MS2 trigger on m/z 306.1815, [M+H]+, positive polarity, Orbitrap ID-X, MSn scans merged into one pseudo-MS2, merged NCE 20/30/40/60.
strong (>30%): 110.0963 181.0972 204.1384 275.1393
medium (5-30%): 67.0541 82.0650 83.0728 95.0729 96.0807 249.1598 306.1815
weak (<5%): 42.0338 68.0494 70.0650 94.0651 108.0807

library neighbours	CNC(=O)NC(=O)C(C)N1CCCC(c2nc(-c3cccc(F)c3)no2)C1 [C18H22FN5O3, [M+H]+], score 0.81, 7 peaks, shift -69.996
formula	C16H23N3O3
precursor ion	C16H24N3O3+
neutral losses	CH5N (methylamine) to 275.1393
rdbe	7
smiles	CNC(=O)NC(=O)CN1CCC(COc2ccccc2)CC1
